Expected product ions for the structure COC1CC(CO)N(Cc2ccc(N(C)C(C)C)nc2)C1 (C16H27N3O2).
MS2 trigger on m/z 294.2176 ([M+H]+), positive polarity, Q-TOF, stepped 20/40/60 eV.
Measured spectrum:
80.0500	32	C5H6N+
82.0660	143	C5H8N+
92.0499	126	C6H6N+
93.0579	88	C6H7N+
94.0657	87	C6H8N+
105.0450	47	C6H5N2+
107.0605	58	C6H7N2+
109.0761	209	C6H9N2+
121.0764	609	C7H9N2+
123.0921	660	C7H11N2+
130.0865	41	C6H12NO2+
144.1029	50	C7H14NO2+
163.1231	554	C10H15N2+
165.1389	549	C10H17N2+
252.1707	44	C13H22N3O2+
294.2178	999	C16H28N3O2+
Collision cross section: 177.3
